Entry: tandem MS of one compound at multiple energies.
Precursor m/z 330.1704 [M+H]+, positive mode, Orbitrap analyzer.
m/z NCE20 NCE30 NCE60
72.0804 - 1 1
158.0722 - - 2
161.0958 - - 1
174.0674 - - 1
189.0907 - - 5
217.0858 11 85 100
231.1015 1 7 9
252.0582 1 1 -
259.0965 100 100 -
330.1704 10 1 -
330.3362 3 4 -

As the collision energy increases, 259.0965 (C15H15O4+) gives way to 217.0858 (C13H13O3+) as the dominant ion.
Q: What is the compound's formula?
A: C19H23NO4
Q: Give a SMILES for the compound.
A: COc1ccc2c(C)c(CCC(=O)N3CCCC3)c(=O)oc2c1C
Q: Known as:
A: EiM17-00338
